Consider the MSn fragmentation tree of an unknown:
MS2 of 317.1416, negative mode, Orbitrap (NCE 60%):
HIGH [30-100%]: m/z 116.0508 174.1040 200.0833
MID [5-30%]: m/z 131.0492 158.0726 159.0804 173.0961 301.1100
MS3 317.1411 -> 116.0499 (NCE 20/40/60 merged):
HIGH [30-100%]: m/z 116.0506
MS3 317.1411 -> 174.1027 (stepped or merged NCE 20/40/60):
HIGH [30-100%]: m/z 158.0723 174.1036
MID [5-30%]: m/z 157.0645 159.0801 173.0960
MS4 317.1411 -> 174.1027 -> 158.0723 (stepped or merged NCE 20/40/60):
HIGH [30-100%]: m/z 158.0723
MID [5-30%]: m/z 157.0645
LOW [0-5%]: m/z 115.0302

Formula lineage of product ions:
C19H17N4O- -(C11H11N3O)-> C8H6N-
C19H17N4O- -(C9H5NO)-> C10H12N3- -(CH4)-> C9H8N3-
ADDUCT	[M-H]-
FORMULA	C19H18N4O
SMILES	CC(C)c1nc2ccc(NC(=O)c3cccc4[nH]ccc34)cc2[nH]1
NAME	EiM08-38465
